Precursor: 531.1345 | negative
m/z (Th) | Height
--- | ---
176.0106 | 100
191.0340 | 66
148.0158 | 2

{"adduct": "[M+HCOO]-", "neutral_mass": "486.1373", "candidate_formulas": "C21H26O13 (-2.1 ppm), C13H28ClFN4O12 (-2.7 ppm), C12H28F2N6O8S2 (-3.1 ppm); 216 CHNOPSFCl formulas within 5 ppm", "formula": "C21H26O13", "class": "Phenylpropanoids and polyketides / Coumarins and derivatives", "smiles": "COc1cc2ccc(=O)oc2cc1OC1OC(COC2OCC(O)C(O)C2O)C(O)C(O)C1O", "name": "Fabiatrin", "reported_from": "Atractylodes lancea", "instrument": "Orbitrap ID-X", "collision_energy": "NCE 60%"}
